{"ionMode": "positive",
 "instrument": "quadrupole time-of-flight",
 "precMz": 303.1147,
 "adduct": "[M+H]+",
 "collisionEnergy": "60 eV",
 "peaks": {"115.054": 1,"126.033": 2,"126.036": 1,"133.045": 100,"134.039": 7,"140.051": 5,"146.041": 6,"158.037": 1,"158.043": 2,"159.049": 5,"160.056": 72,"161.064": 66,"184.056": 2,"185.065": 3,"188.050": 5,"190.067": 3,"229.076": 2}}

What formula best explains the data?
C16H15FN2O3
Best-matching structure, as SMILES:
Cc1nc2cc(F)ccc2cc1C(=O)NC1(C(=O)O)CCC1
